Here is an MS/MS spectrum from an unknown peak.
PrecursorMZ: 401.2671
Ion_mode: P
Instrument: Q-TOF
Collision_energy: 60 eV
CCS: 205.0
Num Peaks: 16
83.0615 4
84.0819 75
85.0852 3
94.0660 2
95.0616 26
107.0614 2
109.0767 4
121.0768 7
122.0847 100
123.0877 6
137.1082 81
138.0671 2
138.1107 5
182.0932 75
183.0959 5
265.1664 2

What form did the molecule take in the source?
[M+H]+
State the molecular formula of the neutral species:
C21H32N6O2
Resolved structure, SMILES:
CC(C)(C)c1n[nH]cc1CN1CCCC(n2ncc(N3CCOCC3)cc2=O)C1
Substance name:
2-{1-[(3-tert-butyl-1H-pyrazol-4-yl)methyl]piperidin-3-yl}-5-(morpholin-4-yl)-2,3-dihydropyridazin-3-one
